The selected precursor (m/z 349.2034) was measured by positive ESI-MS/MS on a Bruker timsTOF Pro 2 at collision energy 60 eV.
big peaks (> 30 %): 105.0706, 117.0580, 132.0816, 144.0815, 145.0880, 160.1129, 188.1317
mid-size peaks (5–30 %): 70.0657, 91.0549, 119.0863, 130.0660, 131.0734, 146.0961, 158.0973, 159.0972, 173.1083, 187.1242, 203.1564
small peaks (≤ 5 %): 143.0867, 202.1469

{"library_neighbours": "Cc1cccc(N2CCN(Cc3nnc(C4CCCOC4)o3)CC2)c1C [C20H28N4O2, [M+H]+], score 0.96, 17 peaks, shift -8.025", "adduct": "[M+H]+", "candidate_formulas": "C21H24N4O (+3.2 ppm), C13H28N6O3S (+5.1 ppm), C10H26F2N6O5 (+8.2 ppm); 33 CHNOPSFCl formulas within 10 ppm", "formula": "C21H24N4O", "fragments": "188.1317 C12H16N2+; 145.0880 C10H11N+; 132.0816 C9H10N+", "smiles": "Cc1cccc(N2CCN(Cc3nnc(-c4ccccc4)o3)CC2)c1C"}
